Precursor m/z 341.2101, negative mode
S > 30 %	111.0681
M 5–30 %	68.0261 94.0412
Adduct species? [M-H]-
Assigned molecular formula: C18H26N6O
Name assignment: 1-[(1-benzylpiperidin-4-yl)methyl]-3-[1-(1H-1,2,4-triazol-3-yl)ethyl]urea
Identify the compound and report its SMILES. CC(NC(=O)NCC1CCN(Cc2ccccc2)CC1)c1nc[nH]n1
MS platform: Bruker timsTOF Pro 2
CE: 40 eV
CCS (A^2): 190.3
